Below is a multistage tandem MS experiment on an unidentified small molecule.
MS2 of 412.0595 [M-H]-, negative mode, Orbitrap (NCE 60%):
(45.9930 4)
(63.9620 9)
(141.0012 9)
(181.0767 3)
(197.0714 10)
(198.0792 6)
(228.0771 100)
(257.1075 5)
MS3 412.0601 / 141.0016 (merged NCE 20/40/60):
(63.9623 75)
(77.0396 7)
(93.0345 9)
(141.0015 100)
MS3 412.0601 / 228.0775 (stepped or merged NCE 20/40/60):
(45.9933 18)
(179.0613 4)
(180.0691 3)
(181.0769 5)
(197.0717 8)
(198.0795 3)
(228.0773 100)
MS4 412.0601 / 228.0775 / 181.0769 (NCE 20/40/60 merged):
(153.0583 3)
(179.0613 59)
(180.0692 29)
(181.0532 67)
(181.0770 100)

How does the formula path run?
C19H14N3O6S-, minus C13H9N3O4 gives C6H5O2S-
C19H14N3O6S-, minus C7H4O4S gives C12H10N3O2-, minus HNO2 gives C12H9N2-
Write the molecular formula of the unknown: C19H15N3O6S. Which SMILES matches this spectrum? C(=O)(O)c1cccc(S(=O)(=O)Nc2cc(-c3cccnc3)c(C)cc2[N+](=O)[O-])c1. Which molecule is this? Alofanib.
